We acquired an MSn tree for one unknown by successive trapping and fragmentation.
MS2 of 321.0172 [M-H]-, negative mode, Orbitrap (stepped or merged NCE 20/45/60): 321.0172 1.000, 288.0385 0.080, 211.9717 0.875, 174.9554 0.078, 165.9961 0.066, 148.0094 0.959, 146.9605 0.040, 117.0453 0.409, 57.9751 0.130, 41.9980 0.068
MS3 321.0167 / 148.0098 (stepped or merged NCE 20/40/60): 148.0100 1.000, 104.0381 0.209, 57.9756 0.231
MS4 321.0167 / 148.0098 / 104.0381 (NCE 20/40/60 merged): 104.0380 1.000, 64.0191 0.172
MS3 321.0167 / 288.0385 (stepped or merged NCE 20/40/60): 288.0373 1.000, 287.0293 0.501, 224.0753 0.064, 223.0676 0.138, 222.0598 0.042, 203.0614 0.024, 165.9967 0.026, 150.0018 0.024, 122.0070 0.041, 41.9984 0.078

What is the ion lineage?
C14H10FN2O2S2-, minus C7H6FO2S gives C7H4N2S-, minus CS gives C6H4N2-
C14H10FN2O2S2-, minus HS gives C14H9FN2O2S-
Molecular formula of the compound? C14H11FN2O2S2. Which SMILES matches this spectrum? O=S1(=O)N=C(SCc2ccc(F)cc2)Nc2ccccc21.
